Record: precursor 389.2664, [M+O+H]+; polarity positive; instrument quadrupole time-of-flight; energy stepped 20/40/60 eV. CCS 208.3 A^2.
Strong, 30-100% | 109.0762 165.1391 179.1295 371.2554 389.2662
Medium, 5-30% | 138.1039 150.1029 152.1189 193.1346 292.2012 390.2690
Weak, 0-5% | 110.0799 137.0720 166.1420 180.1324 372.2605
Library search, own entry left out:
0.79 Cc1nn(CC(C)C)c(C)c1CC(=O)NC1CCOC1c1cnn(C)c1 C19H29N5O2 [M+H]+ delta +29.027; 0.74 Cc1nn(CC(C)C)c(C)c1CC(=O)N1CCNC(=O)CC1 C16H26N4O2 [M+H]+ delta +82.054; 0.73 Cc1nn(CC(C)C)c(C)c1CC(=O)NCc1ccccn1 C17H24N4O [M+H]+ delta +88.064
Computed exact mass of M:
372.2638
Identify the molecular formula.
C20H32N6O
Please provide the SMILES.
c1(CC(=O)N2CCC(c3n[nH]c(CC)n3)CC2)c(C)nn(CC(C)C)c1C
